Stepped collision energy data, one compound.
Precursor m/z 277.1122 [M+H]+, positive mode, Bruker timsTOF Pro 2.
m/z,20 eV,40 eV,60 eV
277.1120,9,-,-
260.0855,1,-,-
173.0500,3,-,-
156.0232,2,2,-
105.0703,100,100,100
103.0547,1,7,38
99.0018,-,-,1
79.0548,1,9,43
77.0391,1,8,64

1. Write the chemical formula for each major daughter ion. 105.0703 C8H9+; 103.0547 C8H7+; 79.0548 C6H7+; 77.0391 C6H5+
2. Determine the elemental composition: C13H16N4OS
3. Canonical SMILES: Cc1ccccc1CSc1nnc(C)n1CC(N)=O
